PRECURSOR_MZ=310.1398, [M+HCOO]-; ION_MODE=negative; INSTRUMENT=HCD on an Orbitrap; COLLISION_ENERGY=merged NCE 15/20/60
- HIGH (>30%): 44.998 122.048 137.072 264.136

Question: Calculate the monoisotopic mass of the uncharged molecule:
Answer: 265.1426
Question: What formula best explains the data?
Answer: C13H19N3O3
Question: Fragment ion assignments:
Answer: 264.136 C13H18N3O3-; 137.072 C7H9N2O-; 122.048 C6H6N2O-
Question: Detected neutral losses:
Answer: CH2O2 (formic acid from the adduct) to 264.136
Question: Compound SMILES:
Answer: C1COC(CNC(=O)Nc2ccc(OC)nc2C)C1
Question: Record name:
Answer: 1-(6-methoxy-2-methylpyridin-3-yl)-3-[(oxolan-2-yl)methyl]urea
